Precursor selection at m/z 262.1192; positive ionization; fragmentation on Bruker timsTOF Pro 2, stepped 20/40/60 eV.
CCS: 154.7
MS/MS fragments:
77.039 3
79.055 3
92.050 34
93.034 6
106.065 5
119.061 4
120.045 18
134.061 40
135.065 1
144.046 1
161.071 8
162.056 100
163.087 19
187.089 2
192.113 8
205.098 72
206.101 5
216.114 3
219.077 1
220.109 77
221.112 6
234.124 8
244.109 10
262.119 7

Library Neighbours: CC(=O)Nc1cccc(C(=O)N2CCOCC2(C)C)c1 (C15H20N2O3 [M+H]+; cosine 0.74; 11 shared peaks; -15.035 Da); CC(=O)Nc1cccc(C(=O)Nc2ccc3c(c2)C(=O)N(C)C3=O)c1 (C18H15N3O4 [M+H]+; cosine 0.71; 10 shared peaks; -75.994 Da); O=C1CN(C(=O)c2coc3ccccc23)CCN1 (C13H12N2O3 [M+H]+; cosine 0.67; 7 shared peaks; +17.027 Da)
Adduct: [M+H]+
Candidate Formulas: C8H18F3N3OS (-1.3 ppm), C13H15N3O3 (+2.2 ppm), C11H12FN7 (-7.3 ppm); 15 CHNOPSFCl formulas within 10 ppm
Formula: C13H15N3O3
Fragments: 244.109 C13H14N3O2+; 220.109 C11H14N3O2+; 205.098 C11H13N2O2+; 163.087 C9H11N2O+; 162.056 C9H8NO2+; 134.061 C8H8NO+; 120.045 C7H6NO+; 92.050 C6H6N+
Neutral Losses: H2O (water) to 244.109; C2H2O (ketene) to 220.109
Smiles: c1ccc(NC(C)=O)cc1C(=O)N1CCNC(=O)C1
